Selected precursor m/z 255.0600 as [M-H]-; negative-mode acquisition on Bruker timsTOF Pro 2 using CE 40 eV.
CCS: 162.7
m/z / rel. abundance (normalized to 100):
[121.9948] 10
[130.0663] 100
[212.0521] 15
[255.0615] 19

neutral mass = 256.0670
candidate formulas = C14H12N2OS (+0.9 ppm), C12H14FO3P (+3.2 ppm), C11H13FN2O2S (-3.5 ppm), C11H10F2N2O3 (+5.2 ppm); 27 CHNOPSFCl formulas within 10 ppm
formula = C14H12N2OS
precursor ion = C14H11N2OS-
fragments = 121.9948 C5H2N2S-
rdbe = 10
smiles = Cc1cccc(Cc2nc3ccsc3c(=O)[nH]2)c1
